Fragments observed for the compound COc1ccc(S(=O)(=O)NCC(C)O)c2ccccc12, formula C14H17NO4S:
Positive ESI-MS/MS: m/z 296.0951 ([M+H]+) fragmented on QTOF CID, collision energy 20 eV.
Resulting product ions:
(157.0651 82%) [C11H9O+]; (159.0809 3%) [C11H11O+]; (173.0602 89%); (221.0274 100%) [C11H9O3S+]; (296.0965 5%) [C14H18NO4S+]
